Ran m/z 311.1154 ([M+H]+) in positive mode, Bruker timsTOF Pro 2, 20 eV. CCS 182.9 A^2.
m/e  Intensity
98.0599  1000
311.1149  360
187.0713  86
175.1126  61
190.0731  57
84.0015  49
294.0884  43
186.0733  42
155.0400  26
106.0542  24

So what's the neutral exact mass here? 310.1084. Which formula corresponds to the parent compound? C15H19ClN2O3. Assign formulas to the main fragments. 294.0884 C15H17ClNO3+, 190.0731 C10H10N2O2+, 98.0599 C5H8NO+. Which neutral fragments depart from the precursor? H3N (ammonia) to 294.0884. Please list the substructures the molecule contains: amide; lactam; benzene ring; aryl chloride. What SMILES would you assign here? CC(C)Oc1ccc(NC(=O)C2CCCC(=O)N2)c(Cl)c1.
